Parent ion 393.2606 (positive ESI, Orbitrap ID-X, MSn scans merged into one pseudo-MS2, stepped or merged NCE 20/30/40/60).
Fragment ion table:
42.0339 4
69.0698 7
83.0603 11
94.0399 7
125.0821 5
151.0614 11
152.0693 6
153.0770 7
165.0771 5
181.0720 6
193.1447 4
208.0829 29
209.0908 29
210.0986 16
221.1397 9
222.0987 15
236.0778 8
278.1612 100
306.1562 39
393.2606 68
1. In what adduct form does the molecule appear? [M+H]+
2. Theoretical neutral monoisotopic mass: 392.2536
3. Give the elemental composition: C19H32N6O3
4. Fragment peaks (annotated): 306.1562 C14H20N5O3+, 278.1612 C13H20N5O2+, 209.0908 C8H11N5O2+
5. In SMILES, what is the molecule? CC(C)CCNC(=O)Cn1c(NCCC(C)C)nc2c1c(=O)n(C)c(=O)n2C
